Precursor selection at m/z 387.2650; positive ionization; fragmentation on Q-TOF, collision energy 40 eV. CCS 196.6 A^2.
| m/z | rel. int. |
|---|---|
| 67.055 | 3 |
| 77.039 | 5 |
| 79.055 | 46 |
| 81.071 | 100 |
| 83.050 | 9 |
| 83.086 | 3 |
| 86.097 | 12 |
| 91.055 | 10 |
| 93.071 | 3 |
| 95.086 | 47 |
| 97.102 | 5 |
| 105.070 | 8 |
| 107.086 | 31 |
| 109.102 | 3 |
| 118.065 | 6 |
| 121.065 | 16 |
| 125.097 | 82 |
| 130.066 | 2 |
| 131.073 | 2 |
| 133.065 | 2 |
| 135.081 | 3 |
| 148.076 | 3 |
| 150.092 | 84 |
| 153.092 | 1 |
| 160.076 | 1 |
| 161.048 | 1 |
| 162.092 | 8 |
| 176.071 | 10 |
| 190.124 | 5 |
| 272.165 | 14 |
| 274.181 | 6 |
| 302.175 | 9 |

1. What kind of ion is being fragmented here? [M+H]+
2. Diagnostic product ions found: 91.055 = benzyl/tropylium
3. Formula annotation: C23H34N2O3
4. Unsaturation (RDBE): 8
5. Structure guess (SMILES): C(CNC(=O)C1(C2CC2)CCOCC1)(c1ccccc1OC)N1CCCCC1
